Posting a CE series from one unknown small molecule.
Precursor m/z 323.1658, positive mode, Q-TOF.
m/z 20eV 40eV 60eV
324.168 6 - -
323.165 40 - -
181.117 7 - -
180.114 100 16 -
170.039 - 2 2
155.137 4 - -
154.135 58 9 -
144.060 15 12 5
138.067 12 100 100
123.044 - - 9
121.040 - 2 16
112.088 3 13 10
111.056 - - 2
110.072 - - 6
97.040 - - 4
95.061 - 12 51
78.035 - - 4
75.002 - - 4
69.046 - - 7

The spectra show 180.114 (C9H14N3O+) as the strongest signal at low energy, with 138.067 (C6H8N3O+) taking its place at high energy.
Question: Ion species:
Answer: [M+H]+
Question: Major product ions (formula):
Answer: 180.114 C9H14N3O+; 154.135 C8H16N3+; 144.060 C5H10N3S+; 138.067 C6H8N3O+; 121.040 C6H5N2O+; 112.088 C5H10N3+; 95.061 C5H7N2+
Question: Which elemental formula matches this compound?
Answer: C14H22N6OS
Question: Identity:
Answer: 1-[3,5-dimethyl-1-(propan-2-yl)-1H-pyrazol-4-yl]-3-[5-(propan-2-yl)-1,3,4-thiadiazol-2-yl]urea
Question: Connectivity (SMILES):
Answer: Cc1nn(C(C)C)c(C)c1NC(=O)Nc1nnc(C(C)C)s1
